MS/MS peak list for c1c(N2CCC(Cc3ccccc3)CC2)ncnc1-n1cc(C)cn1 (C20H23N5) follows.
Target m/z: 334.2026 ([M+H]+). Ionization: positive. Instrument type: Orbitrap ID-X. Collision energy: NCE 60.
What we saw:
83.060:23[C4H7N2+] 91.054:92[C7H7+] 95.060:11 117.070:24[C9H9+] 121.064:13 131.085:11[C10H11+] 133.076:15[C8H9N2+] 188.093:100[C9H10N5+] 189.101:14[C9H11N5+] 200.093:11[C10H10N5+] 202.109:15[C10H12N5+] 214.109:12[C11H12N5+] 225.139:13 228.124:13[C12H14N5+] 242.140:18[C13H16N5+] 334.202:54[C20H24N5+]
